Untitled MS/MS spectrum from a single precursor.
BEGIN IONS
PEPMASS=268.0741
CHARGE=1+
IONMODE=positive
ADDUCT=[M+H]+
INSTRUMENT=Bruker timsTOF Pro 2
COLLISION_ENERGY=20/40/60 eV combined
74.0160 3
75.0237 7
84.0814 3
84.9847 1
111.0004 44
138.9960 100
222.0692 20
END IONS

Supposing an [M+H]+ ion, M works out to 268.0741 - 1.0073 = 267.0668 Da.
We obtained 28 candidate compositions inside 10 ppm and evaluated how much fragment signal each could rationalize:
C13H14ClNO3 +2.3 ppm, 100%
C12H14NO4P +2.9 ppm, 100%
C11H13N3O3S -3.5 ppm, 100%
Both C13H14ClNO3 and C12H14NO4P account for the product ions equally. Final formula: C13H14ClNO3 (+2.3 ppm, RDBE 7).
Peak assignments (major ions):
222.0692 C12H13ClNO+, loss of formic acid (or H2O + CO) (CH2O2)
138.9960 C7H4ClO+, loss of C6H11NO2
111.0004 C6H4Cl+, loss of C7H11NO3
75.0237 C6H3+, loss of C7H12ClNO3
74.0160 C6H2+, loss of C7H13ClNO3
Fragmentation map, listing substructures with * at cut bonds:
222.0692 *C1(NC(=O)c2ccccc2Cl)CCCC1
138.9960 *C(=O)c1ccccc1Cl
111.0004 *c1ccccc1Cl
75.0237 *c1ccccc1*
The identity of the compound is O=C(NC1(C(=O)O)CCCC1)c1ccccc1Cl, formula C13H14ClNO3.
